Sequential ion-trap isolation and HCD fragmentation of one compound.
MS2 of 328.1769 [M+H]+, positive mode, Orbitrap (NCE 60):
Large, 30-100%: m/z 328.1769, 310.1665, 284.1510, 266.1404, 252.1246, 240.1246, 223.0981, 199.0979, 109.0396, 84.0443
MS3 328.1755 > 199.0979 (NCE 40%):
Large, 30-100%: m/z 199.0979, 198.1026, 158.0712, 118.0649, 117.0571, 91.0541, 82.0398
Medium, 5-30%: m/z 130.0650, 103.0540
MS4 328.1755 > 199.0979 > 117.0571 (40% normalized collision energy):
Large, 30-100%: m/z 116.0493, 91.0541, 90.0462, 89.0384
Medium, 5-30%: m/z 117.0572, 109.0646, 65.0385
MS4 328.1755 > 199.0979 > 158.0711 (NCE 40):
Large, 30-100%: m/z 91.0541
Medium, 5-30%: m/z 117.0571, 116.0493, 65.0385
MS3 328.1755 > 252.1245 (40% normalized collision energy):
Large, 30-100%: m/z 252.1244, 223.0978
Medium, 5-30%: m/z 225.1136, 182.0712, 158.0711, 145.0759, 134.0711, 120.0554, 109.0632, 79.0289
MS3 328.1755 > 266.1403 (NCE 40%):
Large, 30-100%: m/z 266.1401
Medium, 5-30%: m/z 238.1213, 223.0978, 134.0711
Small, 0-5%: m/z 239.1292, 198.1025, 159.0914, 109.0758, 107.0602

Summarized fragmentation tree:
C17H22N5O2+ -(C3H8O2)-> C14H14N5+
C17H22N5O2+ -(C2H6O2)-> C15H16N5+
What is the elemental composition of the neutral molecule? C17H21N5O2
Any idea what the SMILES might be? Cc1cccc(-c2nc3nc(C)cc(N(CCO)CCO)n3n2)c1
What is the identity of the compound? 2-[(2-HYDROXYETHYL)[5-METHYL-2-(3-METHYLPHENYL)-[1,2,4]TRIAZOLO[1,5-A]PYRIMIDIN-7-YL]AMINO]ETHAN-1-OL
